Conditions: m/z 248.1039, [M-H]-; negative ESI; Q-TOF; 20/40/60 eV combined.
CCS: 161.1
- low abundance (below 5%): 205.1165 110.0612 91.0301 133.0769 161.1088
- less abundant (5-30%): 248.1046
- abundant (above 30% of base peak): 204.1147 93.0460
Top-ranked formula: C12H15N3O3. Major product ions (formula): 204.1147 C11H14N3O-; 110.0612 C6H8NO-; 93.0460 C5H5N2-. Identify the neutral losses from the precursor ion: CO2 (carbon dioxide) to 204.1147. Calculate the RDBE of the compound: 7. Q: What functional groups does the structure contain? carboxylic acid; lactam; pyridine. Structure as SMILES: CC1NC(=O)CCC1Nc1cccc(C(=O)O)n1.
